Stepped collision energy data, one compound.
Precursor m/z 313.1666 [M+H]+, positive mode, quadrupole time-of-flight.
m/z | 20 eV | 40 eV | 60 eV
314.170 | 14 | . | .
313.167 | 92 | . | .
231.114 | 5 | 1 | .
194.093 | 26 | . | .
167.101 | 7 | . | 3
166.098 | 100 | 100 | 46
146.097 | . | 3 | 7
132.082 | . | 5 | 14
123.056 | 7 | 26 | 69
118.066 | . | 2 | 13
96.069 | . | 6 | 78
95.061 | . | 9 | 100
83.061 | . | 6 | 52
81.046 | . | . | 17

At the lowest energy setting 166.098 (C8H12N3O+) is the base peak; at the highest, 95.061 (C5H7N2+) is.
Main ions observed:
194.093 C9H12N3O2+, 166.098 C8H12N3O+, 132.082 C9H10N+, 123.056 C6H7N2O+, 118.066 C8H8N+, 96.069 C5H8N2+, 95.061 C5H7N2+, 83.061 C4H7N2+
What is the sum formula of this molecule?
C17H20N4O2
SMILES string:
Cc1nccn1CC(=O)NC(C)C(=O)N1CCc2ccccc21
